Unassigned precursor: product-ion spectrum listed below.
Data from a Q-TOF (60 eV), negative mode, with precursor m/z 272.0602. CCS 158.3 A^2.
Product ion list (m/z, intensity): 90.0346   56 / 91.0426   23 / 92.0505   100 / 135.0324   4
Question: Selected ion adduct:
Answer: [M-H]-
Question: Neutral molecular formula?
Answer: C11H15NO5S
Question: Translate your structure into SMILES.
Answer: COC(C)CS(=O)(=O)Nc1ccc(C(=O)O)cc1
Question: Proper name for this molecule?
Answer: 4-(2-methoxypropanesulfonamido)benzoic acid
